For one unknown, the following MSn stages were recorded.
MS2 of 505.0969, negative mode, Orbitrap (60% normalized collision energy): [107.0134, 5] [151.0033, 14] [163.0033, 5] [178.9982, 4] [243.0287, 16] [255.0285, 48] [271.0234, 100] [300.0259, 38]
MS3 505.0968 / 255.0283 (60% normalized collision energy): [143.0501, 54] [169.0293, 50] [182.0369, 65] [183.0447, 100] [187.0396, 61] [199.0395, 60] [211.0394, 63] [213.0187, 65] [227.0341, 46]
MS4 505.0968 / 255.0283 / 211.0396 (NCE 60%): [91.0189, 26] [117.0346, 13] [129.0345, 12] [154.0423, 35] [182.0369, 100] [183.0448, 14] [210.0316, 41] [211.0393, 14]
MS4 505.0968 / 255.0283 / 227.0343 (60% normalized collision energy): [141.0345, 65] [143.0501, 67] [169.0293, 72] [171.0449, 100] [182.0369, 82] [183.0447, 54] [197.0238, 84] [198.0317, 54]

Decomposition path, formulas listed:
C23H21O13-, minus C9H14O8 gives C14H7O5-, minus CO2 gives C13H7O3-
C23H21O13-, minus C9H14O8 gives C14H7O5-, minus CO gives C13H7O4-
1. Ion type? [M-H]-
2. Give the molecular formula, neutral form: C23H22O13
3. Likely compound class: Flavonoid glycosides
4. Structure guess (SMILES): O1C(COC(C)=O)C(O)C(O)C(O)C1Oc1c(-c2ccc(O)c(O)c2)oc2cc(O)cc(O)c2c1=O
5. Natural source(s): Morus alba, Consolida oliveriana, Morus indica, Morus bombycis and others
